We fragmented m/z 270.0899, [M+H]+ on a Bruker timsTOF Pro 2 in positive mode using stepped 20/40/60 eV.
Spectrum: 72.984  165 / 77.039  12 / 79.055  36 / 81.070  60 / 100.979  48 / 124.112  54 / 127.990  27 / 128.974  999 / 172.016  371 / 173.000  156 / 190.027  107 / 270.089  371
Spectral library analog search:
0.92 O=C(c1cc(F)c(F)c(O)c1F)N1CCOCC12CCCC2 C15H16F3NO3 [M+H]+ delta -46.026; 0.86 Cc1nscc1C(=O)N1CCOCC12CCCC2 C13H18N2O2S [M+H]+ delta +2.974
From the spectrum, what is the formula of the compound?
C13H16ClNO3
Equivalents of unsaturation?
6
Connectivity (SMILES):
O=C(c1ccc(Cl)o1)N1CCOC2CCCCC21
